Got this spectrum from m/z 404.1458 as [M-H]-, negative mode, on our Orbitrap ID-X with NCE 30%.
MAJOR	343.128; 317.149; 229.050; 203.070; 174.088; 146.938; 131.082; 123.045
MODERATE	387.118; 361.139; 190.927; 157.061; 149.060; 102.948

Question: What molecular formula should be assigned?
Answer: C19H23N3O7
Question: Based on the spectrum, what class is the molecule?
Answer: Organic acids and derivatives > Carboxylic acids and derivatives > Amino acids, peptides, and analogues
Question: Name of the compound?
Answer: EiM07-28518
Question: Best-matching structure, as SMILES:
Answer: Cc1cc(O)c2c(C)c(CC(=O)NC(CCCNC(N)=O)C(=O)O)c(=O)oc2c1
